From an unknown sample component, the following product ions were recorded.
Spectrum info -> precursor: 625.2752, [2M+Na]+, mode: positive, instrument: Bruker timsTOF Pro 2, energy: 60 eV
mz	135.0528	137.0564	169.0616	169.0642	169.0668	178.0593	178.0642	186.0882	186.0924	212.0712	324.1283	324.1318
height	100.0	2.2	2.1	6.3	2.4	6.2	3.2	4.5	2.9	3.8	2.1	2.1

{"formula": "C16H19N3O3", "groups": "alcohol, urea, benzene ring", "smiles": "Cc1nc(NC(=O)NC2(CO)CCc3ccccc32)oc1C", "name": "3-(4,5-dimethyl-1,3-oxazol-2-yl)-1-[1-(hydroxymethyl)-2,3-dihydro-1H-inden-1-yl]urea"}
